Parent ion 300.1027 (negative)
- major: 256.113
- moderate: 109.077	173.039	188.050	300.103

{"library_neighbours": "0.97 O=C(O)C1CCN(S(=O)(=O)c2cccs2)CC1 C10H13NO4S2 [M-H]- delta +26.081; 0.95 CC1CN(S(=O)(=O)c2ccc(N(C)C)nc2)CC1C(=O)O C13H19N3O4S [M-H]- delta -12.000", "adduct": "[M-H]-", "formula": "C12H19N3O4S", "precursor_ion": "C12H18N3O4S-", "fragments": "256.113 C11H18N3O2S-, 188.050 C6H10N3O2S-, 173.039 C6H9N2O2S-, 109.077 C6H9N2-", "neutral_losses": "CO2 (carbon dioxide) to 256.113", "rdbe": "5", "smiles": "Cc1nn(C)c(C)c1S(=O)(=O)N1CC(C)C(C(=O)O)C1", "instrument": "Bruker timsTOF Pro 2", "collision_energy": "stepped 20/40/60 eV", "ccs": "162.6"}
